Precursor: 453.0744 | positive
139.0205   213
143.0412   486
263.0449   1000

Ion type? [M+H]+. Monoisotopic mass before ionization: 452.0676. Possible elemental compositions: C18H20F3O6PS (+0.2 ppm), C17H23Cl2FN4OS2 (-0.7 ppm), C20H18F2N2O4S2 (-1.1 ppm), C13H16ClF2N8O4P (-3.9 ppm); 205 CHNOPSFCl formulas within 5 ppm. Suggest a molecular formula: C20H18F2N2O4S2. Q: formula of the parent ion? C20H19F2N2O4S2+. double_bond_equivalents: 12. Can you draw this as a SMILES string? Cc1ccc(S(=O)(=O)Nc2cc(F)c(F)cc2NS(=O)(=O)c2ccc(C)cc2)cc1. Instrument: Orbitrap ID-X. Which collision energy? stepped or merged NCE 15/20/60.
